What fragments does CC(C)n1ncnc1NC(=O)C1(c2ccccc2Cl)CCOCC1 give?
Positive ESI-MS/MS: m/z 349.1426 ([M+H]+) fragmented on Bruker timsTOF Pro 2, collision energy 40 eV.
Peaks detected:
# Low abundance (below 5%)
103.055 [C8H7+]; 115.055 [C9H7+]; 116.062 [C9H8+]; 138.995; 167.026 [C9H8ClO+]
# Less abundant (5-30%)
85.051 [C2H5N4+]; 129.071 [C10H9+]; 130.078 [C10H10+]; 141.070 [C11H9+]; 142.078 [C11H10+]; 165.047 [C10H10Cl+]; 177.047 [C11H10Cl+]
# Abundant (above 30% of base peak)
125.016 [C7H6Cl+]; 139.031 [C8H8Cl+]; 151.031 [C9H8Cl+]; 195.058 [C11H12ClO+]
